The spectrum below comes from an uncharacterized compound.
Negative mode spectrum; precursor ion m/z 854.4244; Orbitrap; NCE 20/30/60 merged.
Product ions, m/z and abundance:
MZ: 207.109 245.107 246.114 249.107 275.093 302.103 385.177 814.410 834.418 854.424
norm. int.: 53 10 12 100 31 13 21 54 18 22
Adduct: [M-H]-
Neutral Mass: 855.4316
Fragments: 834.418 C46H50BFN11O3-; 814.410 C46H49BN11O3-; 245.107 C13H12BF2N2-
Neutral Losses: FH (hydrogen fluoride) to 834.418
Formula: C46H52BF2N11O3
Groups: amide, tertiary amine, aniline nitrogen, benzene ring, piperidine, piperazine, pyrazole
Smiles: Cc1cc(C)n2c1C=C1C=CC(CCC(=O)NCCN3CCN(CC=CC(=O)N4CCCC(n5nc(-c6ccc(Oc7ccccc7)cc6)c6c(N)ncnc65)C4)CC3)=[N+]1[B-]2(F)F
